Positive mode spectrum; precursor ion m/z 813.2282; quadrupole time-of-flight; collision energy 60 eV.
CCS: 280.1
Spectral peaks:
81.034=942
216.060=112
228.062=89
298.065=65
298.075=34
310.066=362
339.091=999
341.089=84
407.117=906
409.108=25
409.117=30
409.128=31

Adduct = [2M+H]+
Formula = C21H18N4O3S
Precursor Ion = C42H37N8O6S2+
Fragments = 407.117 C21H19N4O3S+, 339.091 C17H15N4O2S+, 298.065 C15H12N3O2S+, 216.060 C11H10N3S+, 81.034 C5H5O+
Smiles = O=C(Nc1ccc(-c2cn3ccsc3n2)cc1)C1CC(=O)N(Cc2ccco2)C1
